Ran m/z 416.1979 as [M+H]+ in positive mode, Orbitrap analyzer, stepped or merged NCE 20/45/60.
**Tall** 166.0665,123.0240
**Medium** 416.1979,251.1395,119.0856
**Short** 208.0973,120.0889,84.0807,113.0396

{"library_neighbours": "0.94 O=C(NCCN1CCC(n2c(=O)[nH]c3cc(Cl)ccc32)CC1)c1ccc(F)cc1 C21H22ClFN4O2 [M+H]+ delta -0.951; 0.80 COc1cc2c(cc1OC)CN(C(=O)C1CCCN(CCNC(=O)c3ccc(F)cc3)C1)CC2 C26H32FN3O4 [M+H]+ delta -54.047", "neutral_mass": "415.1907", "candidate_formulas": "C22H26FN3O4 (-0.3 ppm), C19H30ClF4NO2 (+1.2 ppm), C17H36Cl2N3O2P (-3.8 ppm), C25H25F4N (-4.1 ppm), C15H31F2N5O2S2 (+4.6 ppm); 55 CHNOPSFCl formulas within 5 ppm", "formula": "C22H26FN3O4", "precursor_ion": "C22H27FN3O4+", "class": "Organoheterocyclic compounds > Diazinanes > Piperazines", "smiles": "O=C(NCCN1CCN(c2cccc3c2OCC(CO)O3)CC1)c1ccc(F)cc1", "name": "Flesinoxan"}
